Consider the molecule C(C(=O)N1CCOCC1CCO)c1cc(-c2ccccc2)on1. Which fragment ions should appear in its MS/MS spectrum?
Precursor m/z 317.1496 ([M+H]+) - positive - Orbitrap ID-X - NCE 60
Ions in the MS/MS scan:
m/z 114.055 <1.00> / 86.060 <0.68> / 105.034 <0.66> / 130.066 <0.33> / 103.055 <0.32> / 43.018 <0.27> / 58.065 <0.24> / 71.049 <0.14>
